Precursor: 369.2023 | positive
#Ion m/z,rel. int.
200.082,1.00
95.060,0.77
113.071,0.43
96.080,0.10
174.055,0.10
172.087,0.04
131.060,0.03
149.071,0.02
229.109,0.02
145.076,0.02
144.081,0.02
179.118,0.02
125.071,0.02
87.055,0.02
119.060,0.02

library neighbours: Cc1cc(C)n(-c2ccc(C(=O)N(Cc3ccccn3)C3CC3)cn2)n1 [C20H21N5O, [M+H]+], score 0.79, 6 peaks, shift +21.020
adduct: [M+H]+
candidate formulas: C24H26F2O (-0.4 ppm), C14H24F4N6O (+0.7 ppm), C16H28ClF3N4 (-1.2 ppm), C16H30F2N2O3S (+1.4 ppm), C19H24N6O2 (-2.9 ppm); 29 CHNOPSFCl formulas within 5 ppm
formula: C19H24N6O2
groups: amide, urea, pyridine, piperidine, pyrazole
smiles: Cc1cc(C)n(-c2ccc(C(=O)N3CCC(N4CCNC4=O)CC3)cn2)n1
instrument: Orbitrap ID-X
collision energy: NCE 60
